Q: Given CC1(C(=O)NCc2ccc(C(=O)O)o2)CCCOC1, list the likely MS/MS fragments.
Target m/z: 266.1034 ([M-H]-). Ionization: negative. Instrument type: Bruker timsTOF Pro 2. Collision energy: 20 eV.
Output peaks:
small, up to 5%: 141.092 [C8H13O2-] 142.089 [C7H12NO2-]
medium, 5 to 30%: 96.046 [C5H6NO-] 266.104 [C13H16NO5-]
large, over 30%: 222.114 [C12H16NO3-]
Collision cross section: 171.1
